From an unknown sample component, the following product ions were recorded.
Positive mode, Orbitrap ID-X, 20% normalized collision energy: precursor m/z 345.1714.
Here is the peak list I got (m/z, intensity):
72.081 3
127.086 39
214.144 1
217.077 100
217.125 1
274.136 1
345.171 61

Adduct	[M+H]+
Formula	C18H21FN4O2
Smiles	Cc1nn(-c2ccc(F)cc2)c(C)c1C(=O)N1CC(=O)N(C)C(C)C1
